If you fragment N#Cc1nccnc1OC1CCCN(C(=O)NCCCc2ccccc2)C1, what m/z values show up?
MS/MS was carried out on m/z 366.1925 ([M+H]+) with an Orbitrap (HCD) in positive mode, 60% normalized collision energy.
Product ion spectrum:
peak_mz: 55.054,56.049,67.054,84.080,110.060
Relative intensity: 3,14,7,100,2
annotation: C4H7+,C3H6N+,C5H7+,C5H10N+,C6H8NO+
